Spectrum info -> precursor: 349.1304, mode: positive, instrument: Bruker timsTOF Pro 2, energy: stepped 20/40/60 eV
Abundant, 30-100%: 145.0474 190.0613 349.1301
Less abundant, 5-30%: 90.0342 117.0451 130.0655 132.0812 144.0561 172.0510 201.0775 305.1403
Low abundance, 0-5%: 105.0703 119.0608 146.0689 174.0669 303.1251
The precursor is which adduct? [M+H]+. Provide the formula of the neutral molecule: C19H16N4O3. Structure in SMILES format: O=C(O)C1Cc2ccccc2CN1C(=O)c1cccc(-n2cncn2)c1.
